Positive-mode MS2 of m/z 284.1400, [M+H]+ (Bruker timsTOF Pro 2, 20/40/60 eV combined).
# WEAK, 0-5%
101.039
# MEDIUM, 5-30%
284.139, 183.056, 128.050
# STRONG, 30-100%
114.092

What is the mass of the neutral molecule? 283.1321. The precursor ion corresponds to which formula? C16H18N3O2+. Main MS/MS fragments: 183.056 C11H7N2O+; 128.050 C9H6N+; 114.092 C6H12NO+. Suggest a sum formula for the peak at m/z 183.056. C11H7N2O+. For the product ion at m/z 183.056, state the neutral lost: C5H11NO. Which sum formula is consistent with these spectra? C16H17N3O2. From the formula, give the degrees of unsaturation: 10. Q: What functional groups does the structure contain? tertiary amine; nitrile; benzene ring; morpholine. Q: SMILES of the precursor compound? CC1COCCN1Cc1ncc(-c2ccc(C#N)cc2)o1.
